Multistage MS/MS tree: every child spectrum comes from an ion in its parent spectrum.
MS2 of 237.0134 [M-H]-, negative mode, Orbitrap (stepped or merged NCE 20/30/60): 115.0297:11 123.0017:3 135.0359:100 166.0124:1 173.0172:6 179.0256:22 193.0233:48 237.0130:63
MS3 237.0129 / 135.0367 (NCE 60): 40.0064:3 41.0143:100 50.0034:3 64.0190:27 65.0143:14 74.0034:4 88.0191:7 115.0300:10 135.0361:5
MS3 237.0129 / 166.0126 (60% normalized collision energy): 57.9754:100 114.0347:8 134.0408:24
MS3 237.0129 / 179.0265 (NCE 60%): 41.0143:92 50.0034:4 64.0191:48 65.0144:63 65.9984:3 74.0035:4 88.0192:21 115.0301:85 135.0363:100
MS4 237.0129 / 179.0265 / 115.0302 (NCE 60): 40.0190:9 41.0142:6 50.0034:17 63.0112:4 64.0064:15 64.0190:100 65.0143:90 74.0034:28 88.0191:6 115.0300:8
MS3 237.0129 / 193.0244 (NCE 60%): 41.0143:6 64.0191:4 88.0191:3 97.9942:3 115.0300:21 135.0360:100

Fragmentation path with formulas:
C10H6FN2O2S-, minus C2H2S gives C8H4FN2O2-
C10H6FN2O2S-, minus CO2 gives C9H6FN2S-
1. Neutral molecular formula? C10H7FN2O2S
2. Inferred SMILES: O=C(O)c1ccc(Nc2nccs2)cc1F
3. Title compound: 2-fluoro-4-[(1,3-thiazol-2-yl)amino]benzoic acid
